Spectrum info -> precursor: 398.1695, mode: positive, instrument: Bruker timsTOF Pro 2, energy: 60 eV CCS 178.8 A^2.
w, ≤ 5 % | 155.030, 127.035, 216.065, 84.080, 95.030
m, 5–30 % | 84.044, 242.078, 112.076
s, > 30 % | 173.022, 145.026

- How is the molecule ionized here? [M+H]+
- Determine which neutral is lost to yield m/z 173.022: C11H19N3O2
- Formula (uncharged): C19H22F3N3O3
- Which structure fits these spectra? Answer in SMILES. CCN1CC(C(=O)N2CCN(C(=O)c3cccc(C(F)(F)F)c3)CC2)CC1=O
- Identify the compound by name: 1-ethyl-4-{4-[3-(trifluoromethyl)benzoyl]piperazine-1-carbonyl}pyrrolidin-2-one
